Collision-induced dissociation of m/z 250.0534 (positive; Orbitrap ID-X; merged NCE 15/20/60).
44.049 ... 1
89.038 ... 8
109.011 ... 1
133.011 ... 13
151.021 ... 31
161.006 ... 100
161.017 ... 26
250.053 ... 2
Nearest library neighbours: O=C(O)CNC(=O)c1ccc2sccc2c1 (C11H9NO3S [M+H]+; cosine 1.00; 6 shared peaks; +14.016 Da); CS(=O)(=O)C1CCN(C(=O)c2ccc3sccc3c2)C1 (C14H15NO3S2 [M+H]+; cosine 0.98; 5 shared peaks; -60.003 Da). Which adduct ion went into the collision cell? [M+H]+. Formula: C12H11NO3S. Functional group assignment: carboxylic acid; amide; benzene ring; thiophene. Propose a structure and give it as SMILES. CC(NC(=O)c1ccc2sccc2c1)C(=O)O.
